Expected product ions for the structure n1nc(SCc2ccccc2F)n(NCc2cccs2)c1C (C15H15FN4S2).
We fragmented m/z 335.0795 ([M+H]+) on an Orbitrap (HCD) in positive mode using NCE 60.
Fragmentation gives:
Tall: 109.045 112.021
Medium: 68.049 85.010 96.044
Short: 44.979 78.034 84.003 115.020 128.027
